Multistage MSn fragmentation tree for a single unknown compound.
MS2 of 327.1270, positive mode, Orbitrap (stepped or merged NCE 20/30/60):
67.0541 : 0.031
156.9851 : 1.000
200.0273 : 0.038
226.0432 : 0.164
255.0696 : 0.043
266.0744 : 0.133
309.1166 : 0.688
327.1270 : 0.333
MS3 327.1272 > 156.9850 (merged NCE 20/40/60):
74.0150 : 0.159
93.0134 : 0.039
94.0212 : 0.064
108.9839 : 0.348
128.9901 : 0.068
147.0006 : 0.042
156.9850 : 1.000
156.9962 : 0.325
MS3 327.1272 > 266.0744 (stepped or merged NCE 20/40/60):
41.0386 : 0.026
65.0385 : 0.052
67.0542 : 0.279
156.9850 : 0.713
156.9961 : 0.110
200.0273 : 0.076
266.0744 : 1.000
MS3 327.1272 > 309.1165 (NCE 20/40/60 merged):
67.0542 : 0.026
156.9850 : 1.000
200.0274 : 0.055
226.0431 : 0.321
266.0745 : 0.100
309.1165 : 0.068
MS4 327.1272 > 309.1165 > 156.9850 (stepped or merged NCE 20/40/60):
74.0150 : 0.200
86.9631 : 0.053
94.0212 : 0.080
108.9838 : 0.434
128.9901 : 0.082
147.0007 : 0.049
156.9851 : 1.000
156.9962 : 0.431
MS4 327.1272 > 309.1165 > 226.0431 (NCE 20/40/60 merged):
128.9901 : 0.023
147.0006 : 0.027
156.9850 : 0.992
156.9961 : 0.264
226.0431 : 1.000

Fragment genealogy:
C16H21ClFN2O2+ -(C9H18N2O)-> C7H3ClFO+
C16H21ClFN2O2+ -(C2H7NO)-> C14H14ClFNO+
C16H21ClFN2O2+ -(H2O)-> C16H19ClFN2O+ -(C9H16N2)-> C7H3ClFO+
C16H21ClFN2O2+ -(H2O)-> C16H19ClFN2O+ -(C5H9N)-> C11H10ClFNO+
ADDUCT	[M+H]+
FORMULA	C16H20ClFN2O2
SMILES	O=C(c1c(F)cccc1Cl)N1CCN(CC(O)C2CC2)CC1
